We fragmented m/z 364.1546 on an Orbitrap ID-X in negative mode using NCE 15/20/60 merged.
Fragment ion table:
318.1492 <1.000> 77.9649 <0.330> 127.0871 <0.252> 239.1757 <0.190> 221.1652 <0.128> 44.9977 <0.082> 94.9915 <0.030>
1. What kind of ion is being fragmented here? [M+HCOO]-
2. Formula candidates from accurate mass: C16H22ClN5 (+0.1 ppm), C13H25N3O4S (-0.6 ppm), C14H18FN7O (+2.2 ppm), C14H26FN3S2 (+3.7 ppm); 15 CHNOPSFCl formulas within 5 ppm
3. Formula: C13H25N3O4S
4. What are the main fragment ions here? 318.1492 C13H24N3O4S-; 127.0871 C6H11N2O-; 77.9649 NO2S-
5. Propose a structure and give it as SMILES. C1CC(C(=O)NC2CCC(CO)CC2)CCN1S(N)(=O)=O
